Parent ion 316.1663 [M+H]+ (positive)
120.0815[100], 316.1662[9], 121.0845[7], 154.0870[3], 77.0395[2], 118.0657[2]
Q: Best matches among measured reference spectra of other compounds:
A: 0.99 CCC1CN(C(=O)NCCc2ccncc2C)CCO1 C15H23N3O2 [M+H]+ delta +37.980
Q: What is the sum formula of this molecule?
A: C17H21N3O3
Q: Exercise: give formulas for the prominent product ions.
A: 120.0815 C8H10N+
Q: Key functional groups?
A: urea; pyridine; morpholine; furan
Q: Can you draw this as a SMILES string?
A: c1(C)cnccc1CCNC(=O)N1CCOC(c2ccco2)C1
Q: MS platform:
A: Bruker timsTOF Pro 2
Q: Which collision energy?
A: stepped 20/40/60 eV
Q: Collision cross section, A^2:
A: 170.5
